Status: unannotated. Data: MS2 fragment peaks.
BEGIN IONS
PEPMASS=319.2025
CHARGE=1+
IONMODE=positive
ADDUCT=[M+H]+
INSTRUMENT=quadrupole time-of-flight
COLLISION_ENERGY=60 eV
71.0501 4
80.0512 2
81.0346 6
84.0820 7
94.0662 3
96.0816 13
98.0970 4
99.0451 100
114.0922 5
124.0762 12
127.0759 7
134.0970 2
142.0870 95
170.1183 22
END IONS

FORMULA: C18H26N2O3
SMILES: CCOC(=O)C1CCCN(CC(=O)Nc2cc(C)cc(C)c2)C1
